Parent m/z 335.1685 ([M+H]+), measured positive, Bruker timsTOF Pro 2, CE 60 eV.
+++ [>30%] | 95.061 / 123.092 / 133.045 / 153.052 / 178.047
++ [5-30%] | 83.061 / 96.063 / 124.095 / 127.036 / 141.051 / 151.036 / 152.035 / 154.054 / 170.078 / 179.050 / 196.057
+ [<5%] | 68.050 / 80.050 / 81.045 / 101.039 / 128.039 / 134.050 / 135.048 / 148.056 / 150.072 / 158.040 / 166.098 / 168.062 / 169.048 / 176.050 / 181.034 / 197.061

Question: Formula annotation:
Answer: C17H20F2N4O
Question: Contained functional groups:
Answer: urea; benzene ring; pyrazole; aryl fluoride
Question: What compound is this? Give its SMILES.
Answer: C1Cc2c(F)cc(F)cc2CN1C(=O)NCCCn1cc(C)cn1
